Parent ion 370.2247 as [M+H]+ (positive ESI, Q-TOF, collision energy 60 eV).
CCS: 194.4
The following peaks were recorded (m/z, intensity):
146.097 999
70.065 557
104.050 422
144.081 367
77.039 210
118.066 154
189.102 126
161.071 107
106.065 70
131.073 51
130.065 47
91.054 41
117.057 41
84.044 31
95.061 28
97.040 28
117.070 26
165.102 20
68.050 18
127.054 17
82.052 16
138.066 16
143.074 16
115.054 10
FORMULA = C20H27N5O2
SMILES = C1CCN(C(=O)NC2CCN(c3ccccc3)C2)C1c1noc(C(C)C)n1
